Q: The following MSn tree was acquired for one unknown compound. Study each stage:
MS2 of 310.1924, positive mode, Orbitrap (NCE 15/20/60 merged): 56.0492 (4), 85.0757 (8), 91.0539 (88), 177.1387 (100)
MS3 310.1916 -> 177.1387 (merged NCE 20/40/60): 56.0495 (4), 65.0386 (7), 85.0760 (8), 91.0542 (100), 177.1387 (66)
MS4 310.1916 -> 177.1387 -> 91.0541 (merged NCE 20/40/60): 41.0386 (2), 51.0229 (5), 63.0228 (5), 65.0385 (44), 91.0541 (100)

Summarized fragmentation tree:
C19H24N3O+ -(C8H7NO)-> C11H17N2+ -(C4H10N2)-> C7H7+
ADDUCT: [M+H]+
FORMULA: C19H23N3O
SMILES: Cc1cccc(NC(=O)N2CCN(Cc3ccccc3)CC2)c1
